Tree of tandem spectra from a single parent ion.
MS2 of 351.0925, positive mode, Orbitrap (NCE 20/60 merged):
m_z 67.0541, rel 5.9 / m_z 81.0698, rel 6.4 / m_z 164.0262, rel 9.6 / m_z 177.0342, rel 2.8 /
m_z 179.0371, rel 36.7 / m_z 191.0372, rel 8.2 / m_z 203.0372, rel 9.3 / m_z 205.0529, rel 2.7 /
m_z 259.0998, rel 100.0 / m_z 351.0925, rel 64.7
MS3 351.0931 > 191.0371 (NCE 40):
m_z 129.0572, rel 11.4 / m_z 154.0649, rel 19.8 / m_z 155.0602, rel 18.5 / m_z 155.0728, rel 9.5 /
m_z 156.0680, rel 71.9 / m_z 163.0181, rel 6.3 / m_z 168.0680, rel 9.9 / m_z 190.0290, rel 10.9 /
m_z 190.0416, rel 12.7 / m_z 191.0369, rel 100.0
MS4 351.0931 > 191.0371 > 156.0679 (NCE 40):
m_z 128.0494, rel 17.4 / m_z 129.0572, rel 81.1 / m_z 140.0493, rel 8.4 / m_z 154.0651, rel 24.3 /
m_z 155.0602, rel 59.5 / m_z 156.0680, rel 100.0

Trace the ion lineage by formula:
C17H20ClN2O2S+ -(C7H12O2S)-> C10H8ClN2+ -(Cl)-> C10H8N2+
Give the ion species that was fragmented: [M+H]+. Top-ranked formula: C17H19ClN2O2S. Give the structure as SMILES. O=S1(=O)CCC2(CCCN(c3ccnc4cc(Cl)ccc34)C2)C1.
